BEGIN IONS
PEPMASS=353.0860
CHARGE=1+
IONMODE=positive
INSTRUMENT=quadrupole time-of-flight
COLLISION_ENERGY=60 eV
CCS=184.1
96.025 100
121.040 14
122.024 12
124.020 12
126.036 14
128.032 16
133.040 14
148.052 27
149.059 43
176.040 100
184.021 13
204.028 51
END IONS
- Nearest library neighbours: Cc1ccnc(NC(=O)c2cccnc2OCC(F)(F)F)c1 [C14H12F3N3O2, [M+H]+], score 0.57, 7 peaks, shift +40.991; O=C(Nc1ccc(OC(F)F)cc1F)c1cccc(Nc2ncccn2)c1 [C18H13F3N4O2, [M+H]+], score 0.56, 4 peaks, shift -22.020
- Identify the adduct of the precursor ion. [M+H]+
- Mass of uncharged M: 352.0783
- Which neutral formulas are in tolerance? C15H11F3N4O3 (+1.1 ppm), C12H16Cl2F2N6 (+1.6 ppm), C20H14ClFN2O (+2.4 ppm); 128 CHNOPSFCl formulas within 10 ppm
- Which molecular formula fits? C15H11F3N4O3
- Top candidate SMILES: O=C(Nc1ccc2[nH]c(=O)[nH]c2c1)c1cccnc1OCC(F)(F)F
